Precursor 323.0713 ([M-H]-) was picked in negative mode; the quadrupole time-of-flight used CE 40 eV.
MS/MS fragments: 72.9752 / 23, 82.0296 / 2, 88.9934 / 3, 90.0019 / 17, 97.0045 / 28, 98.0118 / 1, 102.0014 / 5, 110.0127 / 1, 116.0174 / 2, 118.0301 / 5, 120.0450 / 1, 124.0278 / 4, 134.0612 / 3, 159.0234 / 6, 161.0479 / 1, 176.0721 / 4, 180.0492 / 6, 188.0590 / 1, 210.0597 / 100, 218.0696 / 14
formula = C14H16N2O5S
groups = carboxylic acid; amide; lactam; methoxy; thioether; benzene ring
name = 2-methoxy-5-{[2-(4-oxo-1,3-thiazolidin-3-yl)acetamido]methyl}benzoic acid
smiles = COc1ccc(CNC(=O)CN2CSCC2=O)cc1C(=O)O
